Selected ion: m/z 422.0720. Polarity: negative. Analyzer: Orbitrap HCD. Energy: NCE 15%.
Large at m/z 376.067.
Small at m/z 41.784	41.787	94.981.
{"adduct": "[M+HCOO]-", "formula": "C18H14ClF2N3O2", "fragments": "376.067 C18H13ClF2N3O2-", "smiles": "O=C(NCC(O)c1cccc(Cl)c1)c1cn[nH]c1-c1c(F)cccc1F"}
